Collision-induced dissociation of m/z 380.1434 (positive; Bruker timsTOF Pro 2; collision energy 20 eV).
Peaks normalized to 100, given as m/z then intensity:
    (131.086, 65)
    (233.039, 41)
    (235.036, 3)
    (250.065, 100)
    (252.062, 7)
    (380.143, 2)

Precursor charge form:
[M+H]+
Neutral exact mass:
379.1354
Elemental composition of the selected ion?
C21H22N3O2S+
Exercise: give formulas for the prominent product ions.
131.086 C10H11+
Fragment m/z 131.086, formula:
C10H11+
Identify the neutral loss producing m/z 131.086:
C11H11N3O2S
Predicted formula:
C21H21N3O2S
Unsaturation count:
13
Key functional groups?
amide, thioether, benzene ring, pyridine
Propose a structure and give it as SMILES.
Cc1cc(CSc2ncccc2C(=O)NC2CCCc3ccccc32)no1
